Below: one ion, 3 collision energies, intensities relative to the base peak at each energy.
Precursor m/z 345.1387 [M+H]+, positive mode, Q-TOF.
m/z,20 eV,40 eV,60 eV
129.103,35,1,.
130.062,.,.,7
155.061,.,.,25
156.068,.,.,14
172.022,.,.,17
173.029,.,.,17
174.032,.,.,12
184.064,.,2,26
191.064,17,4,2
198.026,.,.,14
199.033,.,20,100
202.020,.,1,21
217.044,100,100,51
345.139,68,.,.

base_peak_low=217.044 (C11H9N2OS+); base_peak_high=199.033 (C11H7N2S+)
Q: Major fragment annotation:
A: 217.044 C11H9N2OS+; 202.020 C10H6N2OS+; 199.033 C11H7N2S+; 198.026 C11H6N2S+; 191.064 C10H11N2S+; 184.064 C11H8N2O+; 173.029 C10H7NS+; 172.022 C10H6NS+
Q: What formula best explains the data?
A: C17H20N4O2S
Q: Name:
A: N1-[2-(5-methylthiophen-2-yl)pyridin-3-yl]piperidine-1,3-dicarboxamide
Q: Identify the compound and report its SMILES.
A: c1cnc(-c2ccc(C)s2)c(NC(=O)N2CCCC(C(N)=O)C2)c1
